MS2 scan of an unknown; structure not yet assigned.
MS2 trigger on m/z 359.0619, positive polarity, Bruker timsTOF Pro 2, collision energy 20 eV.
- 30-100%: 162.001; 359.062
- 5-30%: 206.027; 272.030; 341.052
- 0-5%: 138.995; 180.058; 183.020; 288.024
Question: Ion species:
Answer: [M+H]+
Question: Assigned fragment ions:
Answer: 341.052 C18H14ClN2OS+, 206.027 C10H8NO2S+, 180.058 C10H11ClN+, 162.001 C8H4NOS+
Question: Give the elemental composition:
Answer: C18H15ClN2O2S
Question: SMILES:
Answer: O=C(c1ccc2ncsc2c1)N1CCOC(c2ccccc2Cl)C1
